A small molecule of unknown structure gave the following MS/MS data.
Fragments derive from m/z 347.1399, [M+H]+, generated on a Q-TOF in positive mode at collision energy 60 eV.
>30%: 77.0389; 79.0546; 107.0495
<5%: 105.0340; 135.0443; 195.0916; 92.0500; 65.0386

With [M+H]+ as the ion type, we get M = 347.1399 - 1.0073 = 346.1326.
Candidates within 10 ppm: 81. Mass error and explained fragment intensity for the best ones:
C14H18N8OS +0.6 ppm, 100%
C18H19FN2O4 -0.8 ppm, 100%
C21H18N2O3 +2.5 ppm, 100%
Result: C21H18N2O3 (+2.5 ppm, RDBE 14). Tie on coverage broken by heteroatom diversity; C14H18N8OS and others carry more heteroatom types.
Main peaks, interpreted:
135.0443 C8H7O2+, loss of C13H12N2O
107.0495 C7H7O+, loss of C14H12N2O2
105.0340 C7H5O+, loss of C14H14N2O2; benzoyl
79.0546 C6H7+, loss of C15H12N2O3
77.0389 C6H5+, loss of C15H14N2O3; phenyl
Best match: O=C(Nc1ccccc1NC(=O)c1ccoc1C1CC1)c1ccccc1 [C21H18N2O3]
